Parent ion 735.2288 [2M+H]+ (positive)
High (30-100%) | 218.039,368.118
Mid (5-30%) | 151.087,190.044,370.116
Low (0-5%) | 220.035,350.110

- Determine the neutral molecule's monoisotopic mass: 367.1103
- what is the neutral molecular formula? C18H17N5O2S
- Which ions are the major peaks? 368.118 C18H18N5O2S+, 218.039 C10H8N3OS+, 190.044 C9H8N3S+, 151.087 C8H11N2O+
- Propose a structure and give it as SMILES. c1cc(NC(=O)CSc2nnc(-c3ccccc3)[nH]2)ccc1NC(C)=O
- Instrument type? Bruker timsTOF Pro 2
- Collision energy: 20/40/60 eV combined
- CCS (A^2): 250.8
